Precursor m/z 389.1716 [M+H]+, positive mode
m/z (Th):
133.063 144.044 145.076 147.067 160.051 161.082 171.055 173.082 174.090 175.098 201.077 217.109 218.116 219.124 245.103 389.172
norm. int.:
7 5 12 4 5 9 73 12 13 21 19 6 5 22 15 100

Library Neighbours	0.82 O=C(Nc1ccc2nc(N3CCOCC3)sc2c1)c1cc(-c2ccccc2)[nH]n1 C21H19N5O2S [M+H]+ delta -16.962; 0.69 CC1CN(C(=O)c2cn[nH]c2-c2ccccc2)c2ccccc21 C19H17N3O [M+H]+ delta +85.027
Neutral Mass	388.1648
Candidate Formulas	C16H21ClN10 (+1.0 ppm), C21H20N6O2 (-1.2 ppm), C23H23F3O2 (-1.8 ppm), C14H25FN8S2 (+4.0 ppm); 59 CHNOPSFCl formulas within 5 ppm
Formula	C21H20N6O2
Rdbe	15
Smiles	c1(NC(=O)c2cn[nH]c2-c2ccccc2)ccc2nc(N3CCOCC3)[nH]c2c1
Instrument	Orbitrap ID-X
Collision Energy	NCE 20/60 merged
